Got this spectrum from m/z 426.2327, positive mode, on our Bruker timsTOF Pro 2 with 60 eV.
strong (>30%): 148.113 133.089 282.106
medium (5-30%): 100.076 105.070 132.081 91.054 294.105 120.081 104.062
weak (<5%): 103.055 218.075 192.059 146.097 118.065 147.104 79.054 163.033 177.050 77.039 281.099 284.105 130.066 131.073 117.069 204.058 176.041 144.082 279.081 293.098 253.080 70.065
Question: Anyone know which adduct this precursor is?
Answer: [M+H]+
Question: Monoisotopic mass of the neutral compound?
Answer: 425.2249
Question: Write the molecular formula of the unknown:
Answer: C23H31N5OS
Question: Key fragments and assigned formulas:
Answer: 282.106 C16H16N3S+; 148.113 C10H14N+; 133.089 C9H11N+
Question: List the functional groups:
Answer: tertiary amine; benzene ring; morpholine; thiophene; pyrimidine
Question: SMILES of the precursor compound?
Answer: Cc1sc2nc(CN3CCOCC3)nc(NC(CN(C)C)c3ccccc3)c2c1C
